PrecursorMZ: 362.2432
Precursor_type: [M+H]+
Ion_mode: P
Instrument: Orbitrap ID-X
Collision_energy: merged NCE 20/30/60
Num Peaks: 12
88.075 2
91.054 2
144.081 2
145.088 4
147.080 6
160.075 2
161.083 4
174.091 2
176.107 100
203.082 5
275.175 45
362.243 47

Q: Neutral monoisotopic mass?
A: 361.2365
Q: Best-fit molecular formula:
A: C20H31N3O3
Q: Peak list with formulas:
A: 275.175 C16H23N2O2+; 176.107 C11H14NO+; 147.080 C10H11O+
Q: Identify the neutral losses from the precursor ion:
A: C4H9NO (morpholine) to 275.175
Q: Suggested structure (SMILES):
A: COc1cccc2c1CCN(CC(=O)NCC(C)(C)N1CCOCC1)C2
